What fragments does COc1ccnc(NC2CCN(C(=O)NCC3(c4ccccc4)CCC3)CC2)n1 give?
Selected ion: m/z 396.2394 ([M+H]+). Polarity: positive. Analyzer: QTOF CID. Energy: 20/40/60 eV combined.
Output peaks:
84.081 [12] = C5H10N+ | 91.055 [4] = C7H7+ | 109.041 [4] = C5H5N2O+ | 126.067 [31] = C5H8N3O+ | 164.083 [7] = C8H10N3O+ | 192.114 [3] = C10H14N3O+ | 207.089 [2] = C9H11N4O2+ | 209.141 [15] = C10H17N4O+ | 235.120 [58] = C11H15N4O2+ | 396.240 [100] = C22H30N5O2+
